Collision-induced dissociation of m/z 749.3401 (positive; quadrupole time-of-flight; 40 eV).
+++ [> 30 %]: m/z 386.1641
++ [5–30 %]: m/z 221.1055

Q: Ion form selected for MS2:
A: [2M+Na]+
Q: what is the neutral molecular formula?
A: C22H22FN3O
Q: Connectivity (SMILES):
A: CC(NC(=O)N(C)C(c1ccccc1)c1ccccn1)c1ccc(F)cc1
